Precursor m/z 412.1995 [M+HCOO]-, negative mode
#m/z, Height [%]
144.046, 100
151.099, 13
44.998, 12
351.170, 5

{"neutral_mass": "367.2008", "candidate_formulas": "C17H34FNO2S2 (-0.6 ppm), C20H25N5O2 (+1.3 ppm), C16H30FNO7 (+1.8 ppm), C17H26FN5O3 (-1.8 ppm), C14H27F2N5O4 (-4.9 ppm); 19 CHNOPSFCl formulas within 5 ppm", "formula": "C20H25N5O2", "precursor_ion": "C21H26N5O4-", "rdbe": "11", "smiles": "COc1ccc2[nH]cc(CC(=O)N3CCC(c4nncn4CC)CC3)c2c1", "instrument": "Orbitrap ID-X", "collision_energy": "NCE 60"}
